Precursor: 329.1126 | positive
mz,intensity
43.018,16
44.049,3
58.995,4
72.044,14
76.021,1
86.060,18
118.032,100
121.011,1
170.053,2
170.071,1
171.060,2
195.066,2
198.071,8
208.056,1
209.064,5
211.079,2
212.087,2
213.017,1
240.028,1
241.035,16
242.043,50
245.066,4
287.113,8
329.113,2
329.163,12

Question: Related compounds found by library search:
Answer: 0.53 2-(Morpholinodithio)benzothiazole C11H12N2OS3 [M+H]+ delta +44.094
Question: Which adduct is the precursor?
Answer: [M+H]+
Question: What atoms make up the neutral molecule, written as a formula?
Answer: C18H17FN2OS
Question: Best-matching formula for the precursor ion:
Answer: C18H18FN2OS+
Question: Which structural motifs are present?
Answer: amide; thioether; benzene ring; indole; aryl fluoride
Question: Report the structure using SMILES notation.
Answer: CC(=O)NCCSc1c(-c2ccc(F)cc2)[nH]c2ccccc12
Question: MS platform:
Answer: Orbitrap ID-X, MSn scans merged into one pseudo-MS2
Question: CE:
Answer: stepped or merged NCE 20/30/40/60
